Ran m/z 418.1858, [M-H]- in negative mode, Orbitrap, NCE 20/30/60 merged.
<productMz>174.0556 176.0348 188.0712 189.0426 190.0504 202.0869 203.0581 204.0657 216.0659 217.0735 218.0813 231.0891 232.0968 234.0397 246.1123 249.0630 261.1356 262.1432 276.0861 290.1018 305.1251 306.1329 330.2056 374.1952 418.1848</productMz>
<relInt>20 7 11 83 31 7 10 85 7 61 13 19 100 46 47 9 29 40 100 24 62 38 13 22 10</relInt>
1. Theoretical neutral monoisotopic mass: 419.1944
2. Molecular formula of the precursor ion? C22H28NO7-
3. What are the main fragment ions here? 305.1251 C16H19NO5-; 276.0861 C14H14NO5-; 246.1123 C14H16NO3-; 204.0657 C11H10NO3-; 189.0426 C10H7NO3-
4. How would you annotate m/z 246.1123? C14H16NO3-
5. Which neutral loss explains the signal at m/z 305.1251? C6H9O2
6. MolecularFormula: C22H29NO7
7. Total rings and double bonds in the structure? 9
8. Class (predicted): Carboxylic acids and derivatives / Amino acids, peptides, and analogues
9. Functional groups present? carboxylic acid; lactam; methoxy; benzene ring; prenyl
10. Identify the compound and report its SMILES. C1(=O)c2c(c(OCC=C(C)C)c(C)c(OC)c2C(=O)O)CN1C(C(=O)O)C(C)CC
